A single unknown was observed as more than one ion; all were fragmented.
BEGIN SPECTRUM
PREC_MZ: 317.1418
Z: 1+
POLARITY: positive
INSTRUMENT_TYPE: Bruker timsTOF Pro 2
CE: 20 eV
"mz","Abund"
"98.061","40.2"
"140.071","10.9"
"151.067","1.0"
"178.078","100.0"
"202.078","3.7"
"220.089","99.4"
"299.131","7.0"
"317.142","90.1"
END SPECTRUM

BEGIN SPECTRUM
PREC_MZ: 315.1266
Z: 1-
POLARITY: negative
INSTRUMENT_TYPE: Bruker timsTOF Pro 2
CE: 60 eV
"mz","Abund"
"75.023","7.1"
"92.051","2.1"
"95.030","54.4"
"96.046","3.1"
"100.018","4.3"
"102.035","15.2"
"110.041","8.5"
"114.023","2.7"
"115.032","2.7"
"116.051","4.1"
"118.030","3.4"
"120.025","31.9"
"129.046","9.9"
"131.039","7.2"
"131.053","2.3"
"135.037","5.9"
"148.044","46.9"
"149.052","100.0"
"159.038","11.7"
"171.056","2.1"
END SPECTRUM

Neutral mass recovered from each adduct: 316.1345 from 317.1418 as [M+H]+; 316.1339 from 315.1266 as [M-H]-.
{"formula": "C16H17FN4O2", "fragments": "from the [M-H]- precursor, 159.038 C9H4FN2-, 102.035 C7H4N-, 96.046 C5H6NO-, 95.030 C6H4F-, 75.023 C6H3-", "smiles": "N1C(=O)CCCC1CC(=O)Nc1cnn(-c2ccccc2F)c1"}
